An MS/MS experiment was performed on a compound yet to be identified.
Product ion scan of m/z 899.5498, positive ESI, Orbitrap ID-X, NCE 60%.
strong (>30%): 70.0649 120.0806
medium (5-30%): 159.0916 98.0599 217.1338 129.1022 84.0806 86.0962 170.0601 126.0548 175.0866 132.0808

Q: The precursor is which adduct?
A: [M+H]+
Q: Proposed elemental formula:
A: C48H70N10O7
Q: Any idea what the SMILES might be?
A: c1cccc(CC(NC(=O)C2CCCN2C(=O)C2CCCN2C(=O)C(NC(=O)C(N)CC(C)C)C(C)CC)C(=O)NC(Cc2c[nH]c3ccccc23)C(=O)NC(CCCCN)C(N)=O)c1
